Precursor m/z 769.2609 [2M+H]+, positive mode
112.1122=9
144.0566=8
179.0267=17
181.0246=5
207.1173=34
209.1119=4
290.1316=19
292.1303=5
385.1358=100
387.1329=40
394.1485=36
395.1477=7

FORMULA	C18H25ClN2O3S
FRAGMENTS	112.1122 C7H14N+
NAME	rac-(1R,2R)-2-(4-chlorophenyl)-N-[(2-methanesulfonamidocyclohexyl)methyl]cyclopropane-1-carboxamide
SMILES	CS(=O)(=O)NC1CCCCC1CNC(=O)C1CC1c1ccc(Cl)cc1
INSTRUMENT	Bruker timsTOF Pro 2
COLLISION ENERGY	20/40/60 eV combined
CCS	271.1
